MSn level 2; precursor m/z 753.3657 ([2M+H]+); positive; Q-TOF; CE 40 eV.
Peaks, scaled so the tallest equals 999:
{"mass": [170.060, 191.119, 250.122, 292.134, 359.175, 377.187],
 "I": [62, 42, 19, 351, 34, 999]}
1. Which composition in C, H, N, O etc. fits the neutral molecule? C23H24N2O3
2. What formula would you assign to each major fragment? 377.187 C23H25N2O3+; 359.175 C23H23N2O2+; 292.134 C19H18NO2+; 191.119 C11H15N2O+; 170.060 C11H8NO+
3. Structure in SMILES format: Cc1ccc2c(CC(=O)Nc3cccc(CN4CCCC4=O)c3)coc2c1C
